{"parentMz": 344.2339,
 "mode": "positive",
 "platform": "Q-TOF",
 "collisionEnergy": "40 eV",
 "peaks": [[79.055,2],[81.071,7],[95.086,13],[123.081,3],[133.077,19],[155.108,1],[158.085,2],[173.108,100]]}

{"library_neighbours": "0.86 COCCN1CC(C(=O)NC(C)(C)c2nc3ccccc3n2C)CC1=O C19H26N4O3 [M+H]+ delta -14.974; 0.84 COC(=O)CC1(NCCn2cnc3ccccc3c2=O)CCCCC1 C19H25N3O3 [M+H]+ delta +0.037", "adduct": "[M+H]+", "neutral_mass": "343.2260", "formula": "C20H29N3O2", "smiles": "COC1CCCC(CC(=O)NC(C)(C)c2nc3ccccc3n2C)C1"}
